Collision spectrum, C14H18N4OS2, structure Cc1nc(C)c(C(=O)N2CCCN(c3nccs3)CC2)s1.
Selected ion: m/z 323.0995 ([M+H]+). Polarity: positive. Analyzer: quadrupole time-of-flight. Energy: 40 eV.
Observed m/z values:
strong (>30%): 112.022 140.017
medium (5-30%): 70.996
CCS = 167.8
